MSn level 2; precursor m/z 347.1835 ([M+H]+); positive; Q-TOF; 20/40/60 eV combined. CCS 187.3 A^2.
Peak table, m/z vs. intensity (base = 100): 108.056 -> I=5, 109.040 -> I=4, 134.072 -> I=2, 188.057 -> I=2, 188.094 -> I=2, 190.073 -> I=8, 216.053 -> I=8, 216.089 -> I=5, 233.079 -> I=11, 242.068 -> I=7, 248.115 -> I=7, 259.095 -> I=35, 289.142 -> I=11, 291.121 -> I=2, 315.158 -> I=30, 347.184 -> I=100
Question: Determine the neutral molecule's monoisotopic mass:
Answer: 346.1753
Question: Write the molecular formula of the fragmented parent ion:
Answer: C16H23N6O3+
Question: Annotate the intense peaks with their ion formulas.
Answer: 315.158 C15H19N6O2+, 289.142 C13H17N6O2+, 259.095 C11H11N6O2+
Question: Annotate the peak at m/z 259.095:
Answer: C11H11N6O2+
Question: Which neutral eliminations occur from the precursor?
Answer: CH4O (methanol) to 315.158
Question: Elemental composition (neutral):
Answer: C16H22N6O3
Question: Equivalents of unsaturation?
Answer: 9
Question: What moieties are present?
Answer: methoxy; imidazole; pyrazole; pyrimidine
Question: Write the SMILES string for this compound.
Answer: CCCCn1c(=O)[nH]c(=O)c2c1nc(-c1ccnn1C)n2CCOC
Question: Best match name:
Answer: 3-butyl-7-(2-methoxyethyl)-8-(1-methyl-1H-pyrazol-5-yl)-2,3,6,7-tetrahydro-1H-purine-2,6-dione
